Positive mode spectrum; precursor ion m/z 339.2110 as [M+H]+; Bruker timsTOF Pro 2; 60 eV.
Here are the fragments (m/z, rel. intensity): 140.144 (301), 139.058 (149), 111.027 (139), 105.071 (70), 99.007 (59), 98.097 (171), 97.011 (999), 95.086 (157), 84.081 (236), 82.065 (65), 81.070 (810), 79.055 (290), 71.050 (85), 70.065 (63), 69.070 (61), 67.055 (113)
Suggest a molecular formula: C18H30N2O2S
Substance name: 2-(hydroxymethyl)-N-[2-methyl-2-(thiophen-2-yl)propyl]-2-(2-methylpropyl)pyrrolidine-1-carboxamide
Top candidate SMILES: C(C)(C)(CNC(=O)N1CCCC1(CO)CC(C)C)c1cccs1
